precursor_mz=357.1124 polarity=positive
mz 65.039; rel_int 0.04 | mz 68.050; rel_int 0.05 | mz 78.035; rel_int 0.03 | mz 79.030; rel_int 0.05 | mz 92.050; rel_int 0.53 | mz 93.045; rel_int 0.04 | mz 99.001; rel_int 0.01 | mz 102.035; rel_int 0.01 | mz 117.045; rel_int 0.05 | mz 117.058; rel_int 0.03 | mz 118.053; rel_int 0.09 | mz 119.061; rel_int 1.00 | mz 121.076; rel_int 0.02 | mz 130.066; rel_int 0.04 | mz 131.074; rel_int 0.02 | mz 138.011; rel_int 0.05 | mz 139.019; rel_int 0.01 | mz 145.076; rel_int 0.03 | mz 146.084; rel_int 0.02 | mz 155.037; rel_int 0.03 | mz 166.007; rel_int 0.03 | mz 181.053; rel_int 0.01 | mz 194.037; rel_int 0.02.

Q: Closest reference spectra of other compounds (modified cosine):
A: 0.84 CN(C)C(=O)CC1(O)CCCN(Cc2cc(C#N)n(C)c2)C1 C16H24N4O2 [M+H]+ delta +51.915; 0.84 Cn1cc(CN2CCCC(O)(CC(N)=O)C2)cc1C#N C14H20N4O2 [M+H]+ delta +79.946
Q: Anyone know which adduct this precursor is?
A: [M+H]+
Q: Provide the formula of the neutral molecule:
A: C18H17ClN4O2
Q: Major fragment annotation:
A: 138.011 C7H5ClN+; 119.061 C7H7N2+; 118.053 C7H6N2+; 117.045 C7H5N2+; 93.045 C5H5N2+; 92.050 C6H6N+; 79.030 C4H3N2+; 68.050 C4H6N+
Q: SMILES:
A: O=C(Nc1cc(N2CCCC2=O)ccc1Cl)c1ccnc(C2CC2)n1
Q: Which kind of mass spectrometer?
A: Bruker timsTOF Pro 2
Q: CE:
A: 60 eV
Q: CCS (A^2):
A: 181.5
